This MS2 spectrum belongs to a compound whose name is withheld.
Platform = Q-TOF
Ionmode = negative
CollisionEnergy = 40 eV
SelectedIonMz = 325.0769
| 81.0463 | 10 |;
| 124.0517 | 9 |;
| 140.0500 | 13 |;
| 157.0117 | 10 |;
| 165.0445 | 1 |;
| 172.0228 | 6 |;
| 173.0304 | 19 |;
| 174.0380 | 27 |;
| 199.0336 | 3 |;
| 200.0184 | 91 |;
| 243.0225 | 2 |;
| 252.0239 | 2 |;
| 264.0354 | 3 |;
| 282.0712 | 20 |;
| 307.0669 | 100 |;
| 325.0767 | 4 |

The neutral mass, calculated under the [M-H]- assumption, is 325.0769 + 1.0073 = 326.0842 Da.
Accurate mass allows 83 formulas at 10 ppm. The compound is C16H14N4O2S (+1.3 ppm, 12 rings plus double bonds).
Given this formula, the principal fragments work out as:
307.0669 C16H11N4OS-, loss of water (H2O)
282.0712 C15H12N3OS-, loss of isocyanic acid (CHNO)
200.0184 C11H6NOS-, loss of C5H7N3O
174.0380 C10H8NS-, loss of C6H5N3O2
173.0304 C10H7NS-, loss of C6H6N3O2
Which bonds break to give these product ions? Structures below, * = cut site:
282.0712 *c1cc(-c2ccccc2)sc1NC(=O)c1ccnn1C
200.0184 *c1sc(-c2ccccc2)cc1C(N)=O
174.0380 *Nc1sc(-c2ccccc2)cc1*
173.0304 *Nc1sc(-c2ccccc2)cc1*
Formula C16H14N4O2S - structure Cn1nccc1C(=O)Nc1sc(-c2ccccc2)cc1C(N)=O.
